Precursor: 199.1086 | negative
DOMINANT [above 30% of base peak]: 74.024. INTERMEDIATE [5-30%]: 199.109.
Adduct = [M-H]-
Formula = C9H16N2O3
Fragments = 74.024 C2H4NO2-
Rdbe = 3
Name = N-[(CYCLOHEXYLAMINO)CARBONYL]GLYCINE
Smiles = O=C(O)CNC(=O)NC1CCCCC1
Instrument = Orbitrap ID-X, MSn scans merged into one pseudo-MS2
Collision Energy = NCE 15/20/40/60 merged
